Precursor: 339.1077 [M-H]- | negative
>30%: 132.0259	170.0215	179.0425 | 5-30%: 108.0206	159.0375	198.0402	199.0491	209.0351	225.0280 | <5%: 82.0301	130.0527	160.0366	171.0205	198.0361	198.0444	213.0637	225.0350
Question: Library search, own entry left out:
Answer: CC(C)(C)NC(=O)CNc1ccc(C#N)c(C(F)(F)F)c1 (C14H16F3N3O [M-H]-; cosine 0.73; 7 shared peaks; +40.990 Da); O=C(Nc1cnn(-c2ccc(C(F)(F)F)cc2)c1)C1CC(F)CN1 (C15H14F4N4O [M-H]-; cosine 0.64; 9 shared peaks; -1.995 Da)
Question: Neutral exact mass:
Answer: 340.1147
Question: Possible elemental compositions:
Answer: C15H15F3N4O2 (+0.8 ppm), C15H23F3OS2 (+2.2 ppm), C15H21ClN4OS (+7.4 ppm); 77 CHNOPSFCl formulas within 10 ppm
Question: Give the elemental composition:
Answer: C15H15F3N4O2
Question: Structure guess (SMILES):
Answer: O=C(Nc1cnn(-c2ccc(C(F)(F)F)cc2)c1)N1CCC(O)C1
Question: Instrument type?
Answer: Bruker timsTOF Pro 2
Question: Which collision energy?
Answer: 60 eV
Question: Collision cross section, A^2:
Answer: 179.8
